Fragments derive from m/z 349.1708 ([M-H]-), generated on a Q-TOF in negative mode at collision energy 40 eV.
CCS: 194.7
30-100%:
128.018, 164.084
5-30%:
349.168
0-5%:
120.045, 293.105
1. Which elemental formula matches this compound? C17H26N4O2S
2. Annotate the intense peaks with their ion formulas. 164.084 C8H10N3O-; 128.018 C5H6NOS-
3. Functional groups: amide; methoxy; pyrazole; thiazole
4. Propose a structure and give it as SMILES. COCc1nc(C(=O)Nc2cc(C(C)(C)C)nn2C(C)(C)C)cs1
